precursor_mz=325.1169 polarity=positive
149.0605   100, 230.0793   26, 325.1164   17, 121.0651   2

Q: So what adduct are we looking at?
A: [M+H]+
Q: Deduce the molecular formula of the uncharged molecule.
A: C16H15F3N2O2
Q: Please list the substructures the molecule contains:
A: amide, benzene ring, pyridine, trifluoromethyl
Q: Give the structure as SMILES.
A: CCOc1cccc(C(=O)N(CC(F)(F)F)c2ccccn2)c1
Q: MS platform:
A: Bruker timsTOF Pro 2
Q: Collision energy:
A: 20 eV
